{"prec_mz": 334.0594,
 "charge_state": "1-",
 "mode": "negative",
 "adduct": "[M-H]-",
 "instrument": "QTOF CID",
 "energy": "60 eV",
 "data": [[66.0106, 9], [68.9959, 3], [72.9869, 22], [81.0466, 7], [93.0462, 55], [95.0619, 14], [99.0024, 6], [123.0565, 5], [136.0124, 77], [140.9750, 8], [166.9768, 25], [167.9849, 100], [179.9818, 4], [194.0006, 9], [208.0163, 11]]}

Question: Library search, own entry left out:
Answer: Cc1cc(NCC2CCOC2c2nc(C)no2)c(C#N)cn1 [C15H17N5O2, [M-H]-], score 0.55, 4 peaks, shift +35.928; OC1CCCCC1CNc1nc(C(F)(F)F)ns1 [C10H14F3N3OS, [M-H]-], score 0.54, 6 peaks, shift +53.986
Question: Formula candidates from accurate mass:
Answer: C11H12F3N5O2S (+0.9 ppm), C11H10ClN9O2 (+6.2 ppm), C17H10FN5S (+7.7 ppm); 86 CHNOPSFCl formulas within 10 ppm
Question: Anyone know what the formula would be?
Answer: C11H12F3N5O2S
Question: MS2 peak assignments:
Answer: 167.9849 C3HF3N3S-, 95.0619 C5H7N2-, 93.0462 C5H5N2-
Question: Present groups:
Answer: trifluoromethyl
Question: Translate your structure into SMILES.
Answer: O1C(CNc2nc(C(F)(F)F)ns2)CCC1c1nc(C)no1
